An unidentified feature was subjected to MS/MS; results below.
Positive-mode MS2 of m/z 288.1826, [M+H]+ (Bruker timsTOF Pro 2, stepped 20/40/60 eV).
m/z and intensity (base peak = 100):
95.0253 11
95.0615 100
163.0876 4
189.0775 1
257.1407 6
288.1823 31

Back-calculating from [M+H]+, 288.1826 - 1.0073 yields a neutral mass of 287.1753 Da.
A 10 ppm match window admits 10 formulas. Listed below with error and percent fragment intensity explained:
C12H22FN5O2 -1.5 ppm, 99%
C15H21N5O +2.5 ppm, 100%
C13H26N3O2P -3.3 ppm, 100%
C14H26ClN3O -3.9 ppm, 100%
Fragment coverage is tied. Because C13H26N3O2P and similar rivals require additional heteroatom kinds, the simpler C15H21N5O is chosen (+2.5 ppm; RDBE 8).
Working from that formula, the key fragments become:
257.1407 C14H17N4O+, loss of methylamine (CH5N)
163.0876 C9H11N2O+, loss of C6H11N3
95.0615 C5H7N2+, loss of C10H15N3O
95.0253 C4H3N2O+, loss of C11H19N3
Cleavage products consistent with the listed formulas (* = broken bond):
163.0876 *C(=O)c1ccn(C2CCCC2)n1
95.0615 *Cc1nccn1C
95.0253 *C(=O)c1ccn(*)n1
Confirmed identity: 1-cyclopentyl-N-methyl-N-[(1-methyl-1H-imidazol-2-yl)methyl]-1H-pyrazole-3-carboxamide, C15H21N5O, Cn1ccnc1CN(C)C(=O)c1ccn(C2CCCC2)n1
